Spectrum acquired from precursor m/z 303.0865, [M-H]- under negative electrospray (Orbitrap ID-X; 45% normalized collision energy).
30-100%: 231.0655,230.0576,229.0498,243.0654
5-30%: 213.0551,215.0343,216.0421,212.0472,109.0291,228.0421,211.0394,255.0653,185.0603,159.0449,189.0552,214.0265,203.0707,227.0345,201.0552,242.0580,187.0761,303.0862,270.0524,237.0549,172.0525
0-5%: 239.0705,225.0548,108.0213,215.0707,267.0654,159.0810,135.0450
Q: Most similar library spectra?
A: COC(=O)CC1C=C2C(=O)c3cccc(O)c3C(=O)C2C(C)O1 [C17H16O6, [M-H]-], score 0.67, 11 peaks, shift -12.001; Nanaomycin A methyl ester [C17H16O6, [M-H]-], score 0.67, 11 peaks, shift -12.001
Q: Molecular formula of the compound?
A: C16H16O6
Q: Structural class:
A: Ethers
Q: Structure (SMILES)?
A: OCC1(O)COc2cc(O)ccc2-c2cc(O)c(O)cc2C1
Q: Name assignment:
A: (R)-7-(Hydroxymethyl)-7,8-dihydro-6H-dibenzo[b,d]oxocine-3,7,10,11-tetraol
